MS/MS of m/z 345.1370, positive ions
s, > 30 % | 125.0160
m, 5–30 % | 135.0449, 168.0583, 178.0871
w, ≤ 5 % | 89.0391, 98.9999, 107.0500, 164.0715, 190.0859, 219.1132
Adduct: [M+H]+
Candidate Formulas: C19H21ClN2O2 (+1.7 ppm), C14H26F2O3S2 (+1.7 ppm), C13H25FO7S (-2.3 ppm), C12H23F2N2O5P (-4.5 ppm), C10H20N10S2 (-4.8 ppm); 70 CHNOPSFCl formulas within 10 ppm
Formula: C19H21ClN2O2
Fragments: 178.0871 C10H12NO2+; 135.0449 C8H7O2+; 125.0160 C7H6Cl+
Diagnostic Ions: 125.0160 = chlorobenzyl
Smiles: O=C(O)c1ccc(CN2CCN(Cc3ccc(Cl)cc3)CC2)cc1
Instrument: Bruker timsTOF Pro 2
Collision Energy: 40 eV
Ccs: 192.3
